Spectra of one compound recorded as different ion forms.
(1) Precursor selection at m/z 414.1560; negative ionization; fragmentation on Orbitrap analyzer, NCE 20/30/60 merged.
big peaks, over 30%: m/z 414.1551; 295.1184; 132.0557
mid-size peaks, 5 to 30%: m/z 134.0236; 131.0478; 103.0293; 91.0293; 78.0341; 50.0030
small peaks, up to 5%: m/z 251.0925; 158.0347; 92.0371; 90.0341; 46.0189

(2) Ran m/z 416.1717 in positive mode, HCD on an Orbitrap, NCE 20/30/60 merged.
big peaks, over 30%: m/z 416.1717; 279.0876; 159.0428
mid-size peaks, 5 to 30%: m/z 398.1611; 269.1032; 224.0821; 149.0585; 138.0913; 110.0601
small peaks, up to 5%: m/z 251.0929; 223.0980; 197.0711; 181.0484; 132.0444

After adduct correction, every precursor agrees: 415.1633 from 414.1560 as [M-H]-; 415.1644 from 416.1717 as [M+H]+.
Formula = C23H21N5O3
Fragments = from the [M-H]- precursor, 295.1184 C16H15N4O2-, 134.0236 C7H4NO2-, 132.0557 C7H6N3-, 131.0478 C7H5N3-, 103.0293 C6H3N2-
Smiles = CCOc1ccc(NC(=O)Cc2nnc3ccc(C(=O)Nc4ccccc4)cn23)cc1
Name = 3-{[(4-ETHOXYPHENYL)CARBAMOYL]METHYL}-N-PHENYL-[1,2,4]TRIAZOLO[4,3-A]PYRIDINE-6-CARBOXAMIDE
